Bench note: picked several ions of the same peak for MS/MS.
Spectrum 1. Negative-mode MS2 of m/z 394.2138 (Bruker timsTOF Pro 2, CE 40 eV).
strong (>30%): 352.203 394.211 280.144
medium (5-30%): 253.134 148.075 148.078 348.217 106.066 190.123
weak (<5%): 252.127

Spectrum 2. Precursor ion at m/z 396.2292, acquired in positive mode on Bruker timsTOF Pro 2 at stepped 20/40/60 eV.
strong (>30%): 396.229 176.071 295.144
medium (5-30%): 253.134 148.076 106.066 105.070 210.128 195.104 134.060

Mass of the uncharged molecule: 395.2211 from 394.2138 as [M-H]-; 395.2219 from 396.2292 as [M+H]+.
{"formula": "C23H29N3O3", "fragments": "from the [M+H]+ precursor, 295.144 C18H19N2O2+, 253.134 C16H17N2O+, 176.071 C10H10NO2+, 148.076 C9H10NO+, 106.066 C7H8N+", "smiles": "CC(=O)Nc1cc(C(=O)NCc2cccc(CN3CCOC(C)C3)c2)ccc1C", "name": "3-acetamido-4-methyl-N-({3-[(2-methylmorpholin-4-yl)methyl]phenyl}methyl)benzamide"}
